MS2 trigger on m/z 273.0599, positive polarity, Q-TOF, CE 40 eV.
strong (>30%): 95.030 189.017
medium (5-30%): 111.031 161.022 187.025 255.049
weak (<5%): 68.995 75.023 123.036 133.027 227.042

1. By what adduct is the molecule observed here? [M+H]+
2. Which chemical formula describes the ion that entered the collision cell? C10H8F3N4O2+
3. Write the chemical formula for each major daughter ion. 255.049 C10H6F3N4O+, 189.017 C8H4F3O2+, 161.022 C7H4F3O+, 75.023 C6H3+
4. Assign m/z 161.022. C7H4F3O+
5. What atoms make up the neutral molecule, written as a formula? C10H7F3N4O2
6. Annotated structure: O=C(Nc1nnc[nH]1)c1ccc(OC(F)(F)F)cc1
